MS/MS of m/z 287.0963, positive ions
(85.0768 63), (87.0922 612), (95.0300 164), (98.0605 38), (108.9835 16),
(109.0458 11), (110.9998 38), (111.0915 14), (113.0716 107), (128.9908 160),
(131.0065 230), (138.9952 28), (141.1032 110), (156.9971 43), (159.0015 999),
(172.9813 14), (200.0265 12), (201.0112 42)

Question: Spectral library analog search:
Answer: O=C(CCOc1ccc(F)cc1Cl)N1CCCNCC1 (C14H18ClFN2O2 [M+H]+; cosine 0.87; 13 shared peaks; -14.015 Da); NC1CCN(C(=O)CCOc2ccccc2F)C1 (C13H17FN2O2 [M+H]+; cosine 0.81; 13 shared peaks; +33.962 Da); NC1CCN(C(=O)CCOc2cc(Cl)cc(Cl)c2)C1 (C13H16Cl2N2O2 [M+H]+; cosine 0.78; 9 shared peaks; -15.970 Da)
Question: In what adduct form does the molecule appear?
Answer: [M+H]+
Question: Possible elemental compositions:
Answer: C10H19FO6S (+1.3 ppm), C13H16ClFN2O2 (+2.1 ppm), C12H16FN2O3P (+2.7 ppm), C12H19N2O2PS (-5.1 ppm); 38 CHNOPSFCl formulas within 10 ppm
Question: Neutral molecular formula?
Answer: C13H16ClFN2O2
Question: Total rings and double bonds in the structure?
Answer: 6
Question: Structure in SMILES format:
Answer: O=C(CCOc1ccc(F)cc1Cl)N1CCNCC1
Question: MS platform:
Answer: Bruker timsTOF Pro 2
Question: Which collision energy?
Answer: 40 eV
Question: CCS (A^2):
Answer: 161.9
